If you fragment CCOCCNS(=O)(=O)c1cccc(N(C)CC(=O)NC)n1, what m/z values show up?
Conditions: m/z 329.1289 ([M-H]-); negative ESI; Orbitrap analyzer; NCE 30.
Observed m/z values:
(152.038,100.0%)
(219.125,63.4%)
(329.129,42.2%)
(180.113,40.9%)
(265.167,30.8%)
(272.107,27.3%)
(178.098,23.1%)
(237.135,19.8%)
